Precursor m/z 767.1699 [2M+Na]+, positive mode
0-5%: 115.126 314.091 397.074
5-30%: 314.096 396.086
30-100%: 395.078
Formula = C17H16N4O4S
Instrument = Bruker timsTOF Pro 2
Collision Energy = 40 eV
